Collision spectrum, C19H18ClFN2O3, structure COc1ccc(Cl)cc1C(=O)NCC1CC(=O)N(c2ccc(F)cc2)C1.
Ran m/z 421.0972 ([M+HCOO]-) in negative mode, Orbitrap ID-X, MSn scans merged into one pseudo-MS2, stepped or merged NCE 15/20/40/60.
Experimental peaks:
mass = 375.0915, ab = 999, ann = C19H17ClFN2O3-
mass = 111.0006, ab = 521, ann = C6H4Cl-
mass = 44.9976, ab = 371
mass = 41.9983, ab = 293, ann = CNO-
mass = 82.0296, ab = 103, ann = C4H4NO-
mass = 141.0111, ab = 44, ann = C7H6ClO-
mass = 361.0760, ab = 37, ann = C18H15ClFN2O3-
mass = 126.9955, ab = 26, ann = C6H4ClO-
mass = 233.0727, ab = 21, ann = C12H10FN2O2-
